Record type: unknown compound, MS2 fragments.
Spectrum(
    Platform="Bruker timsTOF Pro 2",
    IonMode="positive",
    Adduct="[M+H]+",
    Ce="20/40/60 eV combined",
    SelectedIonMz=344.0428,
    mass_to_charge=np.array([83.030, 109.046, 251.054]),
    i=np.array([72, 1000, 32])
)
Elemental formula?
C14H14FNO4S2
Can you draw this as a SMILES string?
C(=O)(OC)c1cc(S(=O)(=O)N(C)Cc2cccc(F)c2)cs1
Best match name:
methyl 4-{[(3-fluorophenyl)methyl](methyl)sulfamoyl}thiophene-2-carboxylate
